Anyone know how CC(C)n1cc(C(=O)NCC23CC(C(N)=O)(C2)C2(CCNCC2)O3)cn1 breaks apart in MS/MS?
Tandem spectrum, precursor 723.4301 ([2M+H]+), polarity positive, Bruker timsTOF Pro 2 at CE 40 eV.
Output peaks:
Large, > 30 %	362.219
Medium, 5–30 %	174.093 315.182 333.193
Small, ≤ 5 %	123.090 191.118
